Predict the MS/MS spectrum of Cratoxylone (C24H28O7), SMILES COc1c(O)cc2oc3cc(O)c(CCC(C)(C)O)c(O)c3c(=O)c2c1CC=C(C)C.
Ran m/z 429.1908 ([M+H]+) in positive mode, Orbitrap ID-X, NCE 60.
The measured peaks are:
243.065 6
256.037 5
271.060 35
272.068 24
277.086 7
282.053 5
284.032 54
285.039 14
293.045 10
297.039 33
299.055 100
305.081 4
307.060 26
311.055 13
319.096 6
322.084 25
323.091 3
325.071 18
337.107 31
355.117 32
